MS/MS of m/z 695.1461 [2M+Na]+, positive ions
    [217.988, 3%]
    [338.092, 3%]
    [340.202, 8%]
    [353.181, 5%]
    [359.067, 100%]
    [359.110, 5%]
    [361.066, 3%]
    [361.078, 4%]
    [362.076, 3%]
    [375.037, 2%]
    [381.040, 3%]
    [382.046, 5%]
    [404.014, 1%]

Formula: C15H16N2O5S
Smiles: O=C(O)CN(C(=O)c1ncoc1-c1cccs1)C1CCOCC1
Name: 2-[N-(oxan-4-yl)-1-[5-(thiophen-2-yl)-1,3-oxazol-4-yl]formamido]acetic acid
Instrument: Bruker timsTOF Pro 2
Collision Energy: 20 eV
Ccs: 249.8
